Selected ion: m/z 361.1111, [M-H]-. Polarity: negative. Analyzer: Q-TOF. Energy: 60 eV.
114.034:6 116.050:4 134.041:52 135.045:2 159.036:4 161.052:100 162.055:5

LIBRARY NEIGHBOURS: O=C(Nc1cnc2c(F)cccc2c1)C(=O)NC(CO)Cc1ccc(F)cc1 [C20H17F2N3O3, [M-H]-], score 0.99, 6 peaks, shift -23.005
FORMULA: C20H15FN4O2
PRECURSOR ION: C20H14FN4O2-
FRAGMENTS: 161.052 C9H6FN2-; 116.050 C8H6N-; 114.034 C8H4N-
GROUPS: amide, nitrile, benzene ring, pyridine, aryl fluoride
NAME: N'-[2-(4-cyanophenyl)ethyl]-N-(8-fluoroquinolin-3-yl)ethanediamide
SMILES: N#Cc1ccc(CCNC(=O)C(=O)Nc2cnc3c(F)cccc3c2)cc1
